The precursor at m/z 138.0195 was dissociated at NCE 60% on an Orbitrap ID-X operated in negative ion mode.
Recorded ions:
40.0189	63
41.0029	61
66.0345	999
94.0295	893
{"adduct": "[M-H]-", "neutral_mass": "139.0269", "candidate_formulas": "C4H7F2NS (+0.4 ppm), C6H5NO3 (-1.2 ppm)", "formula": "C6H5NO3", "smiles": "O=C(O)c1ncccc1O", "name": "3-HYDROXYPICOLINIC ACID"}
